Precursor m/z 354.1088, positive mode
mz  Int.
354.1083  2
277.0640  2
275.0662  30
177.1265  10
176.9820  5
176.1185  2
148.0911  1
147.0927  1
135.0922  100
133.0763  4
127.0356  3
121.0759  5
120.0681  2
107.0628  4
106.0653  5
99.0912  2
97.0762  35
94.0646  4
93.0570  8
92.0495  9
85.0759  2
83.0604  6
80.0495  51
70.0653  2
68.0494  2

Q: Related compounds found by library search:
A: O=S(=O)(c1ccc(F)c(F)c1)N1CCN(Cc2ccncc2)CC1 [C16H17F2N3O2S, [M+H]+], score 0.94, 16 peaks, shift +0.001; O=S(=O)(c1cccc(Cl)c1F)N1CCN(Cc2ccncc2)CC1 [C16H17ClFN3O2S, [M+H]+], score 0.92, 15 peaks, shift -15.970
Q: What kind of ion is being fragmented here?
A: [M+H]+
Q: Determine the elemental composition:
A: C16H17F2N3O2S
Q: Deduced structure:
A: O=S(=O)(c1ccc(F)cc1F)N1CCN(Cc2ccncc2)CC1
Q: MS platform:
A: Bruker timsTOF Pro 2
Q: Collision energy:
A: 40 eV
Q: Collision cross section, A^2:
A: 182.5
